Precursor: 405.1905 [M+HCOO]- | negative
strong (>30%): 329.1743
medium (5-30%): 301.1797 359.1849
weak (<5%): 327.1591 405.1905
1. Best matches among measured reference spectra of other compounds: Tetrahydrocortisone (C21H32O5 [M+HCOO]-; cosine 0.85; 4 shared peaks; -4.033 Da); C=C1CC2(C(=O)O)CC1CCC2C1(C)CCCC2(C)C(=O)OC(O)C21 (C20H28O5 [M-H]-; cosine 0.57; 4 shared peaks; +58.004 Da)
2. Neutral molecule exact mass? 360.1937
3. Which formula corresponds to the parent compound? C21H28O5
4. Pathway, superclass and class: Terpenoids; Steroids
5. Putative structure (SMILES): CC12CCC(=O)C=C1CCC1C2C(=O)CC2(C)C1CCC2(O)C(=O)CO
6. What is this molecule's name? cortisone
7. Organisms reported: Homo sapiens
8. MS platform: Orbitrap ID-X
9. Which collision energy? NCE 15
